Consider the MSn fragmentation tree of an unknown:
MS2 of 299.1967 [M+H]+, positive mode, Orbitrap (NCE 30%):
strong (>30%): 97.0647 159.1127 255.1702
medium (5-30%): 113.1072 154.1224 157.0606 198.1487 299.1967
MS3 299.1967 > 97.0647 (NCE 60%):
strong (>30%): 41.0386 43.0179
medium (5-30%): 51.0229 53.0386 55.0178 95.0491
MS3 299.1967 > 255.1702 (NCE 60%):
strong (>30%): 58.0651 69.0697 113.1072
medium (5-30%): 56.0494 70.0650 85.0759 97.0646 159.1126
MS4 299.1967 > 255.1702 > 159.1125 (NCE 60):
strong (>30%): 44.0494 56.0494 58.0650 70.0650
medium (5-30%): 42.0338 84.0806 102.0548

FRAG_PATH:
C15H27N2O4+ -(C9H18N2O3)-> C6H9O+
C15H27N2O4+ -(C2H4O)-> C13H23N2O3+ -(C6H8O)-> C7H15N2O2+
1. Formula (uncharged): C15H26N2O4
2. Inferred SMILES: CC1OC(C)C(C(=O)N2CCCN(CC(=O)O)CC2)C1C
